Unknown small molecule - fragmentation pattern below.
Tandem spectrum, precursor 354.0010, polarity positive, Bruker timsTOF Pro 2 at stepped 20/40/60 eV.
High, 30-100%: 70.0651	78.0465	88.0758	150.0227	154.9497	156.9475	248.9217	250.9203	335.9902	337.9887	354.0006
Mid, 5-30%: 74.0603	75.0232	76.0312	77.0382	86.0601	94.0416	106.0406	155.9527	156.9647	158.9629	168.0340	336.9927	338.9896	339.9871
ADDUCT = [M+H]+
NEUTRAL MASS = 352.9933
PRECURSOR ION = C11H17BrNO5S+
FRAGMENTS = 335.9902 C11H15BrNO4S+, 248.9217 C7H6BrO3S+, 154.9497 C6H4Br+, 150.0227 C4H8NO3S+, 88.0758 C4H10NO+, 86.0601 C4H8NO+, 78.0465 C6H6+, 70.0651 C4H8N+
NEUTRAL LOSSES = H2O (water) to 335.9902
DIAGNOSTIC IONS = 77.0382 = phenyl
FORMULA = C11H16BrNO5S
RDBE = 4
GROUPS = alcohol, methoxy, sulfonamide, benzene ring, aryl bromide
SMILES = c1(S(=O)(=O)N(CCO)CCO)cc(Br)ccc1OC
NAME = 5-bromo-N,N-bis(2-hydroxyethyl)-2-methoxybenzene-1-sulfonamide
